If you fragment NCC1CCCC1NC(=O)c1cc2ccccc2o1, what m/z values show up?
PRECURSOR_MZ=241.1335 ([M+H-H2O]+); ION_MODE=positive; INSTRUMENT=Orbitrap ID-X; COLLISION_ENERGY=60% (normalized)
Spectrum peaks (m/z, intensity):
53.0386 : 4% [C4H5+], 56.0495 : 9% [C3H6N+], 79.0541 : 23% [C6H7+], 81.0698 : 34% [C6H9+], 89.0386 : 2% [C7H5+], 116.0494 : 3% [C8H6N+], 144.0443 : 100% [C9H6NO+], 161.0709 : 11%, 241.1335 : 12% [C15H17N2O+]
